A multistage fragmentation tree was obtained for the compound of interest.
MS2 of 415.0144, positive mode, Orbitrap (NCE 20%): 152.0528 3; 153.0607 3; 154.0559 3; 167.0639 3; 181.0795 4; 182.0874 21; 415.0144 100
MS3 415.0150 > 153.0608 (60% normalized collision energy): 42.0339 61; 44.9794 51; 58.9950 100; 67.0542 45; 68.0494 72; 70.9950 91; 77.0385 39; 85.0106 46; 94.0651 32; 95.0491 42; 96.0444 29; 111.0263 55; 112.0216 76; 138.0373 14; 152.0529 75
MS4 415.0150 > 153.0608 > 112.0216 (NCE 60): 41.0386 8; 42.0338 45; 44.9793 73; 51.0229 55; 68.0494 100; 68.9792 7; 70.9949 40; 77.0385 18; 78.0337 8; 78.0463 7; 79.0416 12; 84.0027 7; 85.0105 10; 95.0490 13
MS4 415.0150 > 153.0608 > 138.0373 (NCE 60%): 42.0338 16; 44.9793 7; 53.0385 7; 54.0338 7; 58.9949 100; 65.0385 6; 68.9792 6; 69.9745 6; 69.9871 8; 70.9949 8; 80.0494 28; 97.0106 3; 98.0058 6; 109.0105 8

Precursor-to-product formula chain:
C16H20BrN2O2S2+ -(C8H9BrNO2S)-> C8H11NS+ -(C3H5)-> C5H6NS+
C16H20BrN2O2S2+ -(C8H9BrNO2S)-> C8H11NS+ -(CH3)-> C7H8NS+
Ionized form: [M+H]+
What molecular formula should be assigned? C16H19BrN2O2S2
Give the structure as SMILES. N(C)(C1CCCc2nc(C)sc21)S(=O)(=O)c1cc(C)ccc1Br
